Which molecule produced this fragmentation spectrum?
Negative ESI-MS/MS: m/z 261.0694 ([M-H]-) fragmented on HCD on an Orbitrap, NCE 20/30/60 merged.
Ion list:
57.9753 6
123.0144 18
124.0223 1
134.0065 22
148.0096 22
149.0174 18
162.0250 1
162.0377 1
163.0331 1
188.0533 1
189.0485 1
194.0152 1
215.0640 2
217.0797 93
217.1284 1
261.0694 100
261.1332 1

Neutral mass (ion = [M-H]-): 261.0694 + 1.0073 = 262.0767 Da.
Even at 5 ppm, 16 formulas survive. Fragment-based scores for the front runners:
C8H15ClN6S -0.3 ppm, 47%
C12H16ClFO3 -2.0 ppm, 61%
C13H14N2O2S -3.5 ppm, 100%
C7H13F3N2O5 -3.7 ppm, 86%
C5H16ClFN6OS -4.6 ppm, 36%
Assigned: C13H14N2O2S; ppm error -3.5; rings + double bonds 8.
Consistent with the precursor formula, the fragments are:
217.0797 C12H13N2S-, loss of carbon dioxide (CO2)
149.0174 C7H5N2S-, loss of C6H8O2
148.0096 C7H4N2S-, loss of C6H9O2
134.0065 C7H4NS-, loss of C6H9NO2
Here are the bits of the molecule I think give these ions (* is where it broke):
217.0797 *C1CCN(c2nc3ccccc3s2)CC1
149.0174 *N(*)c1nc2ccccc2s1
148.0096 *N(*)c1nc2ccccc2s1
134.0065 *c1nc2ccccc2s1
Confirmed: O=C(O)C1CCN(c2nc3ccccc3s2)CC1 (C13H14N2O2S).
